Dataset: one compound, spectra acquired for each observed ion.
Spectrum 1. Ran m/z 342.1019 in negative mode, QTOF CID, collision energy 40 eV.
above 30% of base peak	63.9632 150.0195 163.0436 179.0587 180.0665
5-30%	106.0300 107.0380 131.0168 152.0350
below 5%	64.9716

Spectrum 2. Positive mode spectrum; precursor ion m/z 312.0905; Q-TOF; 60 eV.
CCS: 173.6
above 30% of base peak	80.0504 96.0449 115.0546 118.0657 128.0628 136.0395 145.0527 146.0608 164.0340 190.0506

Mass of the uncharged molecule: 343.1092 from 342.1019 as [M-H]-; 343.1094 from 312.0905 as [M+H-CH3OH]+.
FORMULA	C15H21NO6S
FRAGMENTS	from the [M-H]- precursor, 180.0665 C9H10NO3-; 179.0587 C9H9NO3-; 163.0436 C6H11O3S-; 150.0195 C7H4NO3-; 63.9632 O2S-
SMILES	CCOC(=O)c1ccc(NS(=O)(=O)CC2(OC)CCC2)c(O)c1
NAME	ethyl 3-hydroxy-4-[(1-methoxycyclobutyl)methanesulfonamido]benzoate
